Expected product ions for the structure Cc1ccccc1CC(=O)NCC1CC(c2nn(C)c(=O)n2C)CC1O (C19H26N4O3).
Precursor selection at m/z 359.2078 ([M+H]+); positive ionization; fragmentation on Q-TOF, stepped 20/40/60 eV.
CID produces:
192.114 100
341.197 88
209.141 45
105.071 44
359.208 16
180.114 6
135.093 6
126.067 6
79.055 5
164.083 5
77.039 5
114.067 5
